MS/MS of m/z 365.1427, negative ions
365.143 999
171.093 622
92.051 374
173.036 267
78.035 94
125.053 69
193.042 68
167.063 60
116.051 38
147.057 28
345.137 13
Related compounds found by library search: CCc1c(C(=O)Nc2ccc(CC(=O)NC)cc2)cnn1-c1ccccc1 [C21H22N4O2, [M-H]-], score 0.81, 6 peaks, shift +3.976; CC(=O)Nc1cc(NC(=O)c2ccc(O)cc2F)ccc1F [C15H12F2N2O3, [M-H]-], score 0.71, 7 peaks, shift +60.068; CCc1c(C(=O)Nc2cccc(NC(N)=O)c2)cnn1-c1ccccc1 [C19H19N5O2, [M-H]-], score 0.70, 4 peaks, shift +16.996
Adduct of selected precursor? [M-H]-
Neutral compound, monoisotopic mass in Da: 366.1492
Determine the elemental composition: C20H19FN4O2
Elemental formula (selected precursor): C20H18FN4O2-
Functional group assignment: amide; benzene ring; pyrazole; aryl fluoride
Deduced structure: CCc1c(C(=O)Nc2ccc(F)c(NC(C)=O)c2)cnn1-c1ccccc1
MS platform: Bruker timsTOF Pro 2
CE: 20/40/60 eV combined
CCS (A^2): 194.4
